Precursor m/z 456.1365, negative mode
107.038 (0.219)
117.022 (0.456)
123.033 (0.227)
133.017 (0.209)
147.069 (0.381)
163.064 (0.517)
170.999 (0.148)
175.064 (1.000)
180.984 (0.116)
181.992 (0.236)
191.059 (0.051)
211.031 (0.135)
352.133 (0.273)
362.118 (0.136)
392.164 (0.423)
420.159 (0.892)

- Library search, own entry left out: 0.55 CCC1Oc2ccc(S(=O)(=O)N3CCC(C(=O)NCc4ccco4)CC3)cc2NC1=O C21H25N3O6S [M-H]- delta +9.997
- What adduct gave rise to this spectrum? [M+Cl]-
- What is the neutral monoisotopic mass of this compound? 421.1671
- Provide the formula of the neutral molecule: C20H27N3O5S
- How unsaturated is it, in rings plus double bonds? 9
- Which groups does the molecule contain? amide, lactam, sulfonamide, benzene ring, piperidine, pyrrolidine
- What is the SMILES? CCC1Oc2ccc(S(=O)(=O)N3CCC(C(=O)N4CCCC4)CC3)cc2NC1=O
- Which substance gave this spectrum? 2-ETHYL-6-{[4-(PYRROLIDINE-1-CARBONYL)PIPERIDIN-1-YL]SULFONYL}-3,4-DIHYDRO-2H-1,4-BENZOXAZIN-3-ONE
- Instrument: Orbitrap ID-X, MSn scans merged into one pseudo-MS2
- Collision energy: merged NCE 15/20/40/60
